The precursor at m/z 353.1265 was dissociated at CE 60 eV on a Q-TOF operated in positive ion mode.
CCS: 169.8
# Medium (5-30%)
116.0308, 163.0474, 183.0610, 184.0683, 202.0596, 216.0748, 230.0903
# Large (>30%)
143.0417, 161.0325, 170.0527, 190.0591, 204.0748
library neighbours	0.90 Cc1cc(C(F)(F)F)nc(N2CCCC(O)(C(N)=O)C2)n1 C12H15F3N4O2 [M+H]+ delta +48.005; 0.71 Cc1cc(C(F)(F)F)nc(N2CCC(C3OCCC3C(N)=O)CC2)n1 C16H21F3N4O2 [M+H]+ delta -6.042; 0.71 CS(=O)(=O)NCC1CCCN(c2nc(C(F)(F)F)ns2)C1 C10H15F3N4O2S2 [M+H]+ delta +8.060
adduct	[M+H]+
candidate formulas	C13H19F3N4O2S (+3.2 ppm), C20H20ClF3 (-3.8 ppm), C8H20ClF3N8S (+5.7 ppm), C18H19F3N2S (-8.2 ppm), C19H17FN4S (+9.7 ppm); 88 CHNOPSFCl formulas within 10 ppm
formula	C13H19F3N4O2S
precursor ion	C13H20F3N4O2S+
fragments	204.0748 C8H9F3N3+, 190.0591 C7H7F3N3+, 170.0527 C7H6F2N3+, 161.0325 C6H4F3N2+, 143.0417 C6H5F2N2+
smiles	C1CC(CNS(C)(=O)=O)CCN1c1nc(C)cc(C(F)(F)F)n1
name	N-({1-[4-methyl-6-(trifluoromethyl)pyrimidin-2-yl]piperidin-4-yl}methyl)methanesulfonamide
